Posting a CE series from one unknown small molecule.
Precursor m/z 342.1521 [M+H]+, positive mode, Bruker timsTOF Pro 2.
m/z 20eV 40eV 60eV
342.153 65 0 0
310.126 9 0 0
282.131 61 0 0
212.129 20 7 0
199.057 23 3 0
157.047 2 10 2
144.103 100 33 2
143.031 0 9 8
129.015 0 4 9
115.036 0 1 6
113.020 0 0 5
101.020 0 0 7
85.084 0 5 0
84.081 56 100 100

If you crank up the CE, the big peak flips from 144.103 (C7H14NO2+) to 84.081 (C5H10N+).
{"fragments": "282.131 C15H18F2NO2+; 199.057 C10H9F2O2+; 157.047 C8H7F2O+; 144.103 C7H14NO2+; 84.081 C5H10N+", "formula": "C17H21F2NO4", "smiles": "COC(=O)C1(C)CCCN1C(=O)CCCOc1ccc(F)cc1F", "name": "methyl (2S)-1-[4-(2,4-difluorophenoxy)butanoyl]-2-methylpyrrolidine-2-carboxylate"}
